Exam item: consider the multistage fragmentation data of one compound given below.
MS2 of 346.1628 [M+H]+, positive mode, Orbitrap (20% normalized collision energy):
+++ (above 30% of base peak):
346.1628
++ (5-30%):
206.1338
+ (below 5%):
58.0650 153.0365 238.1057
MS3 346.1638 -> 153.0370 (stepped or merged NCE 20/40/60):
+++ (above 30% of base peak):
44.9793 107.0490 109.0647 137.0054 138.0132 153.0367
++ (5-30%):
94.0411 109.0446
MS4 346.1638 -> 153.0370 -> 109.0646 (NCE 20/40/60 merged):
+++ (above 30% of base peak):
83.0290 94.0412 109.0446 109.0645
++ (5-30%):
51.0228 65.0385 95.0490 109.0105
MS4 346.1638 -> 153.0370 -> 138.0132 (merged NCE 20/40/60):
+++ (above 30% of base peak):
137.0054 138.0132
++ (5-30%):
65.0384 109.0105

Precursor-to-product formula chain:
C20H25FNOS+ -(C12H16FN)-> C8H9OS+ -(CS)-> C7H9O+
C20H25FNOS+ -(C12H16FN)-> C8H9OS+ -(CH3)-> C7H6OS+
FORMULA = C20H24FNOS
SMILES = C1(CSc2ccc(OC)cc2)CN(C)CCC1c1ccc(F)cc1
